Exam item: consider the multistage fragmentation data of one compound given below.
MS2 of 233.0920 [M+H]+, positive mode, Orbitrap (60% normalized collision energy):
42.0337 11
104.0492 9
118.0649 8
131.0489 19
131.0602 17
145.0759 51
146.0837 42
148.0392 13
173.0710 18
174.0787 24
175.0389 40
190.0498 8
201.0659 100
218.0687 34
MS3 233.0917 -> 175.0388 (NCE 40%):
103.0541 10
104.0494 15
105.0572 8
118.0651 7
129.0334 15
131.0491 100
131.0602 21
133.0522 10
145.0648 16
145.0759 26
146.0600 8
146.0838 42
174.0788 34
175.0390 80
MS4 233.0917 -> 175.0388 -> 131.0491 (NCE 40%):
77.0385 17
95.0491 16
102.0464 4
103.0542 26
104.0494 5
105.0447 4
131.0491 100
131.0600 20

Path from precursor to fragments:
C12H13N2O3+ -(C2H6N2)-> C10H7O3+ -(CO2)-> C9H7O+
Formula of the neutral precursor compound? C12H12N2O3. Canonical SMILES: COc1ccc(C(=O)O)cc1-c1ccn(C)n1.
